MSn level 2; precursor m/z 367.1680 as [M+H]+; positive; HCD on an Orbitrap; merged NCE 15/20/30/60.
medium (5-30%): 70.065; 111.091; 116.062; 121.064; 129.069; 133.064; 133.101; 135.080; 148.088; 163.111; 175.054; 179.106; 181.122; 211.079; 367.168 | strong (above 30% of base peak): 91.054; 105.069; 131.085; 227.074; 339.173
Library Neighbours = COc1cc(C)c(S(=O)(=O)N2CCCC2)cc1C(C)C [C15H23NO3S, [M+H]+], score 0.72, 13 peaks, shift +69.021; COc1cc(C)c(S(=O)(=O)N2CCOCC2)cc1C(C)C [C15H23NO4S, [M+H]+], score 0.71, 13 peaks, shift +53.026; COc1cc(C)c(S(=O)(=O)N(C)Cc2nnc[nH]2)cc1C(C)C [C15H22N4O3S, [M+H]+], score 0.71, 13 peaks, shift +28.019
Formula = C18H26N2O4S
Smiles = COc1cc(C)c(S(=O)(=O)N2CCN(C3CC3)C(=O)C2)cc1C(C)C
